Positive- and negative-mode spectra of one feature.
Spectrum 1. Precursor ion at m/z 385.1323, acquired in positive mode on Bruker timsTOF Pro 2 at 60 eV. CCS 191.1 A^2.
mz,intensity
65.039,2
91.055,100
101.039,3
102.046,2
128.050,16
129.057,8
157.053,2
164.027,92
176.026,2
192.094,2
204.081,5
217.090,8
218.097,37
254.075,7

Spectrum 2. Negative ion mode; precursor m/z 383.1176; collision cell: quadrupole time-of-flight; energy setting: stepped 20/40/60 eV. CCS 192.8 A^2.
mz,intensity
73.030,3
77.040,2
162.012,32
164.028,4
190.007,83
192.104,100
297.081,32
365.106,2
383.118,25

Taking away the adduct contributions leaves 384.1250 from 385.1323 as [M+H]+, 384.1249 from 383.1176 as [M-H]-.
Anyone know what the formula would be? C21H21ClN2O3
Product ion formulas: from the [M-H]- precursor, 297.081 C17H14ClN2O-, 192.104 C11H14NO2-, 190.007 C10H5ClNO-, 164.028 C9H7ClN-, 162.012 C9H5ClN-
Proposed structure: CC(CN(Cc1ccccc1)C(=O)Cc1c[nH]c2cc(Cl)ccc12)C(=O)O
